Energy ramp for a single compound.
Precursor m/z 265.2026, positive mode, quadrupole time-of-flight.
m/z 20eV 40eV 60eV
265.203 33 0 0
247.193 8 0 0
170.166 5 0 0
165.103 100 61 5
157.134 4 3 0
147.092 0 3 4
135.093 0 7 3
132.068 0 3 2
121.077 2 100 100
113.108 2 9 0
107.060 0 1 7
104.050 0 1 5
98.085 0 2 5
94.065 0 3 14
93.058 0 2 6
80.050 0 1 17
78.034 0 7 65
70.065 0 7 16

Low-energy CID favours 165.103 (C9H13N2O+), whereas high-energy CID favours 121.077 (C7H9N2+).
1. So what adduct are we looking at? [M+H]+
2. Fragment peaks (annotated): 165.103 C9H13N2O+, 121.077 C7H9N2+, 94.065 C6H8N+, 80.050 C5H6N+, 78.034 C5H4N+, 70.065 C4H8N+
3. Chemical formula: C14H24N4O
4. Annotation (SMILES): CN1CCN(CC(O)CN(C)c2ccccn2)CC1
